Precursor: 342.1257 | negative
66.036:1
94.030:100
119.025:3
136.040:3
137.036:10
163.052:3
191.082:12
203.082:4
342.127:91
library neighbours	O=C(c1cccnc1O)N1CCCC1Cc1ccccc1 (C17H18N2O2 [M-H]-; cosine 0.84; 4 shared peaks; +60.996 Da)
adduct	[M-H]-
formula	C18H18FN3O3
rdbe	11
smiles	O=C(NC1CCN(C(=O)c2ccccc2F)CC1)c1ncccc1O
instrument	Bruker timsTOF Pro 2
collision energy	40 eV
ccs	186.5
